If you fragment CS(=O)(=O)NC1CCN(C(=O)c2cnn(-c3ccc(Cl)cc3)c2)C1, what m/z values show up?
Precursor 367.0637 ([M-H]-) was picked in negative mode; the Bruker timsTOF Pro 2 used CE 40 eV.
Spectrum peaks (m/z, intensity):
- 63.963, 8 [O2S-]
- 78.974, 7 [HNO2S-]
- 78.986, 15 [CH3O2S-]
- 93.997, 39 [CH4NO2S-]
- 134.028, 6 [C4H8NO2S-]
- 161.038, 4 [C5H9N2O2S-]
- 163.055, 100
- 177.023, 13 [C9H6ClN2-]
- 207.035, 2
- 272.060, 4 [C14H11ClN3O-]
- 289.087, 2 [C14H14ClN4O-]
CCS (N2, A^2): 182.6
